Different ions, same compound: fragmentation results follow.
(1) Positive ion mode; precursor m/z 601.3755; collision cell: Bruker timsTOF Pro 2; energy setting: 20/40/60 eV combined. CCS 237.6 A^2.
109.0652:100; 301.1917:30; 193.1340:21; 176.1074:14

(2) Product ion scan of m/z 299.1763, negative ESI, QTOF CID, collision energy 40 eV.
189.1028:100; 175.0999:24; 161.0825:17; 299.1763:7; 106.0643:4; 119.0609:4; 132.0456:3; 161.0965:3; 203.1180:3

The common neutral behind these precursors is 300.1841 from 601.3755 as [2M+H]+; 300.1836 from 299.1763 as [M-H]-.
What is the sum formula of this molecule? C18H24N2O2
Assigned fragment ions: from the [2M+H]+ precursor, 301.1917 C18H25N2O2+; 193.1340 C11H17N2O+; 176.1074 C11H14NO+; 109.0652 C7H9O+
Please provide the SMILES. CCc1ccc(CNCc2cccc(NC(=O)C(C)C)c2)o1
What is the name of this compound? N-[3-({[(5-ethylfuran-2-yl)methyl]amino}methyl)phenyl]-2-methylpropanamide
